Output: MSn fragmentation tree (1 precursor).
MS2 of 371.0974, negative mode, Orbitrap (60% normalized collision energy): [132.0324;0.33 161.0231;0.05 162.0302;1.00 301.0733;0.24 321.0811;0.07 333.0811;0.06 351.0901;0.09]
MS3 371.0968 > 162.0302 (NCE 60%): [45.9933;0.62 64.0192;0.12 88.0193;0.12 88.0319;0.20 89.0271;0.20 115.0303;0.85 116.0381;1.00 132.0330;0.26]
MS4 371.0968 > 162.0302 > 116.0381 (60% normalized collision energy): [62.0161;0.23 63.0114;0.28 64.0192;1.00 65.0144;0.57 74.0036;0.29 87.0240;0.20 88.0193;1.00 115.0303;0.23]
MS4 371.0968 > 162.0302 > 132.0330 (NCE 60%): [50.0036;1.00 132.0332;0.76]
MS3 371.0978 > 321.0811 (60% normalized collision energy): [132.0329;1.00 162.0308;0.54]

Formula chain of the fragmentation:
C15H14F3N4O4- -(C8H10F3NO2)-> C7H4N3O2- -(NO2)-> C7H4N2-
C15H14F3N4O4- -(C8H10F3NO2)-> C7H4N3O2- -(NO)-> C7H4N2O-
ADDUCT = [M-H]-
FORMULA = C15H15F3N4O4
SMILES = O=C(c1n[nH]c2ccc([N+](=O)[O-])cc12)N1CCC(C(F)(F)F)C(CO)C1
